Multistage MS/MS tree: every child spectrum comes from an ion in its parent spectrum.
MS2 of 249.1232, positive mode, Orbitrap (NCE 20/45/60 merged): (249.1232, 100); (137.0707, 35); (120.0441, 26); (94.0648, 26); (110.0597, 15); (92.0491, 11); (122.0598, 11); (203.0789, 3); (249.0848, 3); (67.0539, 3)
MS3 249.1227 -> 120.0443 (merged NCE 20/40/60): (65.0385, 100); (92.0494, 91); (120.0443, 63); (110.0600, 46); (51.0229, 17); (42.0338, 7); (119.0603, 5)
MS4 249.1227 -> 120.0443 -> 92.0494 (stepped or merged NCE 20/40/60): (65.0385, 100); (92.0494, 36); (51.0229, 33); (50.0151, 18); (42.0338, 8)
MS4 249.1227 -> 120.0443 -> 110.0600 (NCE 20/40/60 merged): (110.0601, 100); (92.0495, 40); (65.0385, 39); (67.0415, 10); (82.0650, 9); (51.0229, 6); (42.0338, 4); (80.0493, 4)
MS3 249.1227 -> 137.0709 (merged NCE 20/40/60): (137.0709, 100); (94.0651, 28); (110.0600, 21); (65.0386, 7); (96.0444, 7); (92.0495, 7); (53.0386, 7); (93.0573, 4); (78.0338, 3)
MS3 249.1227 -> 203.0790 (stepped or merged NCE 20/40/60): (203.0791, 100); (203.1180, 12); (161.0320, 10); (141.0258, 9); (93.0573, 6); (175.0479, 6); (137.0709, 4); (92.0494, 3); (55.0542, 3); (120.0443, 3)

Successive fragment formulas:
C13H17N2O3+ -(C6H11NO2)-> C7H6NO+ -(CO)-> C6H6N+
C13H17N2O3+ -(C6H8O2)-> C7H9N2O+
Adduct	[M+H]+
Formula	C13H16N2O3
Smiles	Cc1ccc(C(=O)NC2CCC(C(=O)O)C2)cn1
